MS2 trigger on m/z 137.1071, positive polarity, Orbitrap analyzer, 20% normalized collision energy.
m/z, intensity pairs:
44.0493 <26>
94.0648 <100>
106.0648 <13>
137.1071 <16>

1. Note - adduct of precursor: [M+H]+
2. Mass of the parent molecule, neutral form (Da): 136.1000
3. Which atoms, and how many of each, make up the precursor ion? C8H13N2+
4. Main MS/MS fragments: 106.0648 C7H8N+, 94.0648 C6H8N+, 44.0493 C2H6N+
5. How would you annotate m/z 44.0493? C2H6N+
6. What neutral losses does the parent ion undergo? CH5N (methylamine) to 106.0648
7. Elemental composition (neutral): C8H12N2
8. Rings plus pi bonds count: 4
9. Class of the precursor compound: Amines
10. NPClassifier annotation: Alkaloids > Nicotinic acid alkaloids > Pyridine alkaloids
11. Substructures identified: secondary amine; pyridine
12. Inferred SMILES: C(Cc1ccccn1)NC
13. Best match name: betahistine
